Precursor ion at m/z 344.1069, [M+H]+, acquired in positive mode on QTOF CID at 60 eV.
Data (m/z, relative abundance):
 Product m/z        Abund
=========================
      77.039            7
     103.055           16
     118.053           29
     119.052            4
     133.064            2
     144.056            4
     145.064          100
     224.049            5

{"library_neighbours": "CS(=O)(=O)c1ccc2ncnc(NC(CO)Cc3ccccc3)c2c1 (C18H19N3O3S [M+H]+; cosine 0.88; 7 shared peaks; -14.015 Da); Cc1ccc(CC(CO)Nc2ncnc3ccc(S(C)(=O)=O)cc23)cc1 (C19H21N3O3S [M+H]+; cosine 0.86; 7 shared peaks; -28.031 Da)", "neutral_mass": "343.0991", "candidate_formulas": "C11H23Cl2N5OS (-1.2 ppm), C17H17N3O3S (+1.6 ppm), C18H18NO4P (+6.6 ppm), C13H13N9OS (+9.5 ppm); 77 CHNOPSFCl formulas within 10 ppm", "formula": "C17H17N3O3S", "precursor_ion": "C17H18N3O3S+", "fragments": "224.049 C9H10N3O2S+; 103.055 C8H7+; 77.039 C6H5+", "smiles": "c1cccc(C(CO)Nc2ncnc3ccc(S(C)(=O)=O)cc23)c1", "name": "2-[(6-methanesulfonylquinazolin-4-yl)amino]-2-phenylethan-1-ol"}
